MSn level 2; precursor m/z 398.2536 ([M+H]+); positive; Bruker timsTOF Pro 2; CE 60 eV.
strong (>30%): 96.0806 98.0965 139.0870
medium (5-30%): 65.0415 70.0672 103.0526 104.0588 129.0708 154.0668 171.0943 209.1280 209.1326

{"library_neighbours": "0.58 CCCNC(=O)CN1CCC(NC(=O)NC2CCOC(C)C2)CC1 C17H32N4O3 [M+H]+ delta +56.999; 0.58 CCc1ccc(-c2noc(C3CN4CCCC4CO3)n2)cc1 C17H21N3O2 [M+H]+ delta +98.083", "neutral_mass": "397.2478", "candidate_formulas": "C22H39NOS2 (-2.5 ppm), C14H32FN7O5 (+3.6 ppm), C22H31N5O2 (-3.7 ppm), C18H32FN7S (+9.9 ppm); 37 CHNOPSFCl formulas within 10 ppm", "formula": "C22H31N5O2", "rdbe": "10", "groups": "tertiary amine; urea; benzene ring; piperidine; pyrazole", "name": "1-{1-[(oxolan-3-yl)methyl]piperidin-4-yl}-3-({3-[(1H-pyrazol-1-yl)methyl]phenyl}methyl)urea", "smiles": "O=C(NCc1cccc(Cn2cccn2)c1)NC1CCN(CC2CCOC2)CC1"}
